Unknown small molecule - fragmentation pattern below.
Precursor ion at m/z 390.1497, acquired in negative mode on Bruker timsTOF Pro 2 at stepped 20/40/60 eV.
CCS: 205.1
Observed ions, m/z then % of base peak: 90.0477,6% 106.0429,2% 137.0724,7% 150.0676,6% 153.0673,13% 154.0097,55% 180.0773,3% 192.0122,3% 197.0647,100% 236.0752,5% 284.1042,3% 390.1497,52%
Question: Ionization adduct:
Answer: [M-H]-
Question: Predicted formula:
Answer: C19H25N3O4S
Question: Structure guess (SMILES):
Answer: Cc1noc(C2CCCN(C(=O)Cc3ccc(S(=O)(=O)C(C)C)cc3)C2)n1
